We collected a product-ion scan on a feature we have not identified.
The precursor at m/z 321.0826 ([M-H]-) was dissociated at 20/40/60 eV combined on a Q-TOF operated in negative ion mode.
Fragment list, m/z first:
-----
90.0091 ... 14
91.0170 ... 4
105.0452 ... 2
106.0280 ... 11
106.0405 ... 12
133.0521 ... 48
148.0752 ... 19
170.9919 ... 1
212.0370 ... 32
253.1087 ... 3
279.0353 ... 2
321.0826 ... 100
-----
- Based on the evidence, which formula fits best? C14H15FN4O2S
- Which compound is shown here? N-[4-cyano-1-(propan-2-yl)-1H-pyrazol-3-yl]-1-(2-fluorophenyl)methanesulfonamide
- Inferred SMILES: CC(C)n1cc(C#N)c(NS(=O)(=O)Cc2ccccc2F)n1
